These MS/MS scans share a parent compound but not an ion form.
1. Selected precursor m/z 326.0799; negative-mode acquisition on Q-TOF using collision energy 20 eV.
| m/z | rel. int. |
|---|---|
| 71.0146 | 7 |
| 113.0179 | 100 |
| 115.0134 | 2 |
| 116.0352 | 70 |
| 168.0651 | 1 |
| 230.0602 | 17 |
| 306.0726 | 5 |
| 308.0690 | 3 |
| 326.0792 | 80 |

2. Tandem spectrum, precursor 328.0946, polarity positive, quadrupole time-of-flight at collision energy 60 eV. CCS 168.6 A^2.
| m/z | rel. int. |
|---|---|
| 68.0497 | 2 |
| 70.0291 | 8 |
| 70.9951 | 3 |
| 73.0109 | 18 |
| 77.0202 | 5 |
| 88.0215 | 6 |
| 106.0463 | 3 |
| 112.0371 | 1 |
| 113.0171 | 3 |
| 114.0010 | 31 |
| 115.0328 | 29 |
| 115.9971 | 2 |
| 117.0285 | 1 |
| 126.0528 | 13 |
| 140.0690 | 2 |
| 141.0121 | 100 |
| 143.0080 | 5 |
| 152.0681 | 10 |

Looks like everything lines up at 327.0872 from 326.0799 as [M-H]-; 327.0873 from 328.0946 as [M+H]+ neutral.
Q: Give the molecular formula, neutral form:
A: C11H16F3N3O3S
Q: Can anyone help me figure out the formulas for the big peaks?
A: from the [M-H]- precursor, 306.0726 C11H14F2N3O3S-, 230.0602 C8H12N3O3S-, 116.0352 C4H6NO3-, 113.0179 C4H5N2S-, 71.0146 C3H3O2-
Q: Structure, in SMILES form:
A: Cc1csc(NC(=O)N(CCC(F)(F)F)CC(O)CO)n1
